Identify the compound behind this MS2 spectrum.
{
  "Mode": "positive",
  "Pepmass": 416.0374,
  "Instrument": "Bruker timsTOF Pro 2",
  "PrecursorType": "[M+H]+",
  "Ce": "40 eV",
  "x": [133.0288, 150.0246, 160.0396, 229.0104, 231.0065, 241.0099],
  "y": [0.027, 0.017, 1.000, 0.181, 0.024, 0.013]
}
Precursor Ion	C18H14N3O5S2+
Fragments	160.0396 C9H6NO2+
Formula	C18H13N3O5S2
Groups	amide; imide; sulfone; benzene ring; thiazole
Smiles	CS(=O)(=O)c1ccc2nc(NC(=O)CN3C(=O)c4ccccc4C3=O)sc2c1
